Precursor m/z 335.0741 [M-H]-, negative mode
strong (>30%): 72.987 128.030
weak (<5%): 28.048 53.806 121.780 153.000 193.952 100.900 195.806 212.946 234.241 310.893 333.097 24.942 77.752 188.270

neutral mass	336.0812
formula	C15H17ClN4OS
rdbe	9
smiles	CCc1nnc(NC(=O)NC(c2ccc(Cl)cc2)C2CC2)s1
instrument	Bruker timsTOF Pro 2
collision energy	60 eV
ccs	195.8
